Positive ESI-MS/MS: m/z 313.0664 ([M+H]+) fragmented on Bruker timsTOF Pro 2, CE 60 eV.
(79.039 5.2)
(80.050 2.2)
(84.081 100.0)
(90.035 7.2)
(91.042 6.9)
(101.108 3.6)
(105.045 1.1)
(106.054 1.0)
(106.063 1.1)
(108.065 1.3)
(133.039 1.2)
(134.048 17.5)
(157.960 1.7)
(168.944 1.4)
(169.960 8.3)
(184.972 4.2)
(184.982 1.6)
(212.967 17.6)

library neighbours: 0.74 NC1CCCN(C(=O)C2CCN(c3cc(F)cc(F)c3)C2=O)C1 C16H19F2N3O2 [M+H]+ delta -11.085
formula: C12H17BrN4O
fragments: 212.967 C7H6BrN2O+; 184.972 C6H6BrN2+; 169.960 C6H5BrN+; 134.048 C7H6N2O+; 101.108 C5H13N2+; 91.042 C6H5N+; 90.035 C6H4N+; 84.081 C5H10N+
diagnostic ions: 84.081 = tetrahydropyridinium (piperidine type)
smiles: Cc1ncc(Br)cc1NC(=O)NC1CCCNC1
